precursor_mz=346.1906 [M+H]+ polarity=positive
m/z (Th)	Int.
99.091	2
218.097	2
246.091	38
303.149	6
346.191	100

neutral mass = 345.1841
formula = C22H23N3O
fragments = 303.149 C20H19N2O+, 246.091 C17H12NO+
smiles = Cc1cccc(-c2cc(C(=O)N3CCN(C)CC3)c3ccccc3n2)c1
instrument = Orbitrap ID-X
collision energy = 20% (normalized)
